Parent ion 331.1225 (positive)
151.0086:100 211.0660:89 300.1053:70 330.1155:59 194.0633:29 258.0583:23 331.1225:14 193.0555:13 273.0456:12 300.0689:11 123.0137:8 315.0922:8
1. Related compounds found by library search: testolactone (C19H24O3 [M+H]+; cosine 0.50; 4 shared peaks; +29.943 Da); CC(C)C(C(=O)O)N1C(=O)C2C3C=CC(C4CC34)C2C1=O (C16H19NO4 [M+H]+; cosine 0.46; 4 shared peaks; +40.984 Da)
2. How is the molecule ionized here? [M]+
3. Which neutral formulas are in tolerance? C19H14FN5 (-0.8 ppm), C18H21NO3S (-3.5 ppm), C16H15F2N5O (-4.3 ppm); 29 CHNOPSFCl formulas within 5 ppm
4. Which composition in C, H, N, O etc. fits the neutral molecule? C18H21NO3S
5. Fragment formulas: 330.1155 C18H20NO3S+, 300.1053 C17H18NO2S+, 300.0689 C16H14NO3S+, 273.0456 C14H11NO3S+, 258.0583 C14H12NO2S+, 194.0633 C10H12NOS+, 193.0555 C10H11NOS+, 151.0086 C7H5NOS+
6. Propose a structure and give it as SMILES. COc1cccc(C(=O)c2c(N)sc3c2CCC(C)C3)c1OC
7. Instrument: Orbitrap ID-X
8. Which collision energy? NCE 20/45/60 merged
